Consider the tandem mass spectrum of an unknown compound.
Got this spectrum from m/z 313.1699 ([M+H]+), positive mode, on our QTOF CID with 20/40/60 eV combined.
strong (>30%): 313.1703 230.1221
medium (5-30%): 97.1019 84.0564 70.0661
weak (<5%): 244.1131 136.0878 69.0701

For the [M+H]+ case the neutral comes to 313.1699 - 1.0073 = 312.1626 Da.
29 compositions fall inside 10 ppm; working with C14H24N4O2S (+2.0 ppm; RDBE 5).
Top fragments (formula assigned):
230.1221 C11H20NO2S+, loss of C3H5N3
97.1019 C7H13+, loss of C7H12N4O2S
84.0564 C3H6N3+, loss of C11H19NO2S
70.0661 C4H8N+, loss of C10H17N3O2S; pyrrolinium (proline/pyrrolidine immonium)
Best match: Cn1cnnc1C1CCCN1S(=O)(=O)CCC1CCCC1 [C14H24N4O2S]
